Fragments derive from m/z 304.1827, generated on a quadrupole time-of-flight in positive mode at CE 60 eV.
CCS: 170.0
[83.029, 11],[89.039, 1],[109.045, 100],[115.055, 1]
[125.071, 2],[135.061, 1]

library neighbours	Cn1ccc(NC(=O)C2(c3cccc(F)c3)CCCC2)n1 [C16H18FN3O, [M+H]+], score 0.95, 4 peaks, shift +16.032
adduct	[M+H]+
candidate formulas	C17H22FN3O (+2.4 ppm), C11H24F3N3O3 (-5.1 ppm), C14H26FN3OS (-8.7 ppm); 16 CHNOPSFCl formulas within 10 ppm
formula	C17H22FN3O
precursor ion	C17H23FN3O+
smiles	OC(CNC(c1ccc(F)cc1)C1CCC1)Cn1cccn1
